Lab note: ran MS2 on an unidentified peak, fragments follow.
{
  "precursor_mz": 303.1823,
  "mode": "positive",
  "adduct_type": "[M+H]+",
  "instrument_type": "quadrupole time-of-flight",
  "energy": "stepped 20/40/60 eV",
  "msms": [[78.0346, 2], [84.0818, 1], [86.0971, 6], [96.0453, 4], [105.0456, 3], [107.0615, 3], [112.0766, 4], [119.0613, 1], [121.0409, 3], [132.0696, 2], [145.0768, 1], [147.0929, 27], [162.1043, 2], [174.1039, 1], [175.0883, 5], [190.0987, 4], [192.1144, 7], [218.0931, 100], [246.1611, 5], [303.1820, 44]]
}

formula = C16H22N4O2
groups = lactam; urea; pyridine
smiles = C1(CN(C)C(=O)NC2CCCN(c3cccnc3)C2=O)CC1
